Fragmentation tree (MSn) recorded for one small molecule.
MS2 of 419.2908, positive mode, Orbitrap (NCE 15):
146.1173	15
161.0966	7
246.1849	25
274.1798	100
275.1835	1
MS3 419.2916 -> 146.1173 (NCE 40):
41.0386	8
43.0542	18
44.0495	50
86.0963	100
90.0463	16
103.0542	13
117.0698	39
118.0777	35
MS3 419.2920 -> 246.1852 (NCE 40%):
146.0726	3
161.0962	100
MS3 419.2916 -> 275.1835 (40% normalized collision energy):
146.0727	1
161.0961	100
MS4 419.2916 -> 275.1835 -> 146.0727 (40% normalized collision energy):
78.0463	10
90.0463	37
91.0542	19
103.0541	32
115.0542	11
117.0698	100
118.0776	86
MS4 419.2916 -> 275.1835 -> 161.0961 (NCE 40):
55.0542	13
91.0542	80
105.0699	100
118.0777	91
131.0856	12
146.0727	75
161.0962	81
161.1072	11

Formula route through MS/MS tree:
C24H39N2O4+ -(C17H23NO2)-> C7H16NO2+
C24H39N2O4+ -(C8H15NO3)-> C16H24NO+
adduct: [M+H]+
formula: C24H38N2O4
smiles: C(C)(C)(C)c1ccc(C(=O)NC(CC(C)C)C(=O)NC(CC(C)C)C(=O)OC)cc1
